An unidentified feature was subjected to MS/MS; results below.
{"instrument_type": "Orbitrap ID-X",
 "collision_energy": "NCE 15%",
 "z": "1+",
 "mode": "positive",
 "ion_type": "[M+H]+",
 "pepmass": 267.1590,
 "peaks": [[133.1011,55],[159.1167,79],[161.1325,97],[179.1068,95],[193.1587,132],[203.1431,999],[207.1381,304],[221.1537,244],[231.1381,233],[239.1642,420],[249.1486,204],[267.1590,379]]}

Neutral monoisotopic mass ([M+H]+): 267.1590 - 1.0073 = 266.1517 Da
Formula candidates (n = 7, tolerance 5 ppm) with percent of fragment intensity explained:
C15H22O4 -0.3 ppm, 92%
C13H24F2OS +0.5 ppm, 22%
C10H23ClN4O2 +2.9 ppm, 14%
C9H23N4O3P +3.6 ppm, 22%
C16H23FS +4.8 ppm, 8%
C15H22O4 accounts for m/z 203.1431 as C14H19O+, something the runner-up C13H24F2OS cannot do.
best_formula=C15H22O4 ppm_error=-0.3 rdbe=5
Observed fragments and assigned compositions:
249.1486 C15H21O3+, loss of water (H2O)
239.1642 C14H23O3+, loss of carbon monoxide (CO)
231.1381 C15H19O2+, loss of two waters (H4O2)
221.1537 C14H21O2+, loss of formic acid (or H2O + CO) (CH2O2)
207.1381 C13H19O2+, loss of C2H4O2
203.1431 C14H19O+, loss of CH4O3
193.1587 C13H21O+, loss of C2H2O3
Putative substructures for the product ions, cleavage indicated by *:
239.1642 *OC1OC2(C)CCC3C(C)CCC(C(*)C)C13O2
221.1537 *C(C)C1CCC(C)C2CCC3(C)OC(*)C12O3
Compound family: Organoheterocyclic compounds / Dioxolopyrans
Genus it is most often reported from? Artemisia
The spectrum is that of Deoxyartemisinin, C15H22O4, SMILES CC1CCC2C(C)C(=O)OC3OC4(C)CCC1C32O4.
